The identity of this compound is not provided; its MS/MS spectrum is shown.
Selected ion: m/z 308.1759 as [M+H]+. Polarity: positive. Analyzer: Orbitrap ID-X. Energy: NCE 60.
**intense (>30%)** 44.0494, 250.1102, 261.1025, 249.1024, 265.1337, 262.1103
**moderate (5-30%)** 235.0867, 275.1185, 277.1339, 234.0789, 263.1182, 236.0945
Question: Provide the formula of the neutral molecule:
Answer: C19H21N3O
Question: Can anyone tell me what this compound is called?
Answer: Alcaftadine
Question: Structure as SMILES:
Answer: CN1CCC(=C2c3ccccc3CCn3c(C=O)cnc32)CC1
